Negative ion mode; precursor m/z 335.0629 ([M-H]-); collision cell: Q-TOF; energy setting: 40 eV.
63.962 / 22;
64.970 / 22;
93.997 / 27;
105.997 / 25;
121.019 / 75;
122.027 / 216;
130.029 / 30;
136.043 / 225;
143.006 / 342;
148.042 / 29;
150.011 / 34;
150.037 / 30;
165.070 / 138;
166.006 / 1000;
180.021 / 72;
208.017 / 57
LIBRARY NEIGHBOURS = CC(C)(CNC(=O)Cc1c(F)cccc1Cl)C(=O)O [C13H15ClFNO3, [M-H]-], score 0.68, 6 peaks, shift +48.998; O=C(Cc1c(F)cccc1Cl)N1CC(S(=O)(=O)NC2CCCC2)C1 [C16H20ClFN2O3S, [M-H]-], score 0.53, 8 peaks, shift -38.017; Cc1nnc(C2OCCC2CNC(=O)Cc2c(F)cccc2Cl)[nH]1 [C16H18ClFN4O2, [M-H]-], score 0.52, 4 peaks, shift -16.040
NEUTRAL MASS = 336.0711
CANDIDATE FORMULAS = C24H13Cl (-1.2 ppm), C13H18ClFN2O3S (-2.7 ppm), C9H16N6O4S2 (+8.1 ppm); 108 CHNOPSFCl formulas within 10 ppm
FORMULA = C13H18ClFN2O3S
FRAGMENTS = 166.006 C8H5ClNO-, 143.006 C7H5ClF-, 136.043 C4H10NO2S-
GROUPS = amide; sulfonamide; benzene ring; aryl fluoride; aryl chloride
SMILES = C(CS(=O)(=O)NC(C)C)NC(=O)Cc1c(F)cccc1Cl
NAME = 2-(2-chloro-6-fluorophenyl)-N-{2-[(propan-2-yl)sulfamoyl]ethyl}acetamide
